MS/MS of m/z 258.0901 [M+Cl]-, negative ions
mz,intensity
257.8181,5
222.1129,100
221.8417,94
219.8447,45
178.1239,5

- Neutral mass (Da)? 223.1208
- Possible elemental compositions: C10H19F2NS (+0.3 ppm), C12H17NO3 (-0.6 ppm), C7H18ClN5O (+3.2 ppm), C6H18N5O2P (+4.0 ppm)
- Neutral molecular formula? C12H17NO3
- Instrument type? Orbitrap ID-X
- Energy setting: NCE 20%
